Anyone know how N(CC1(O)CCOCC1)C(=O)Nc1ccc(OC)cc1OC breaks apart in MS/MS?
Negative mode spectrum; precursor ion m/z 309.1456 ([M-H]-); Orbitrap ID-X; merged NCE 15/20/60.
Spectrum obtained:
(41.998, 34%) CNO-;(122.024, 22%);(137.048, 4%) C7H7NO2-;(156.066, 100%) C7H10NO3-;(309.143, 3%) C15H21N2O5-
